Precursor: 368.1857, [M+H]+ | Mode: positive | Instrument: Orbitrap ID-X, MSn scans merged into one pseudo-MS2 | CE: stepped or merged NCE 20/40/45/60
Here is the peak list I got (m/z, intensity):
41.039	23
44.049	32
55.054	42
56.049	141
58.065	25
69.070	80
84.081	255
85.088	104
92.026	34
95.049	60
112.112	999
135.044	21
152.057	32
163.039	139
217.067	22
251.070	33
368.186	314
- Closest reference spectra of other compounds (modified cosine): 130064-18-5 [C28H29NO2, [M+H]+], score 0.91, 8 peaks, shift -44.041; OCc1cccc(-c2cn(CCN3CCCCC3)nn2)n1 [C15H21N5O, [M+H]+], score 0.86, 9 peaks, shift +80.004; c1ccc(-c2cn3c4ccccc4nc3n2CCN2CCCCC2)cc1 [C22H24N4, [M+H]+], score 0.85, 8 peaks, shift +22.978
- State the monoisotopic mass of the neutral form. 367.1784
- What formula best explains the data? C22H25NO4
- Peak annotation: 163.039 C9H7O3+, 112.112 C7H14N+, 85.088 C5H11N+, 84.081 C5H10N+, 56.049 C3H6N+
- Chemical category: Benzophenones
- Compound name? Pitofenone
- SMILES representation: COC(=O)c1ccccc1C(=O)c1ccc(OCCN2CCCCC2)cc1
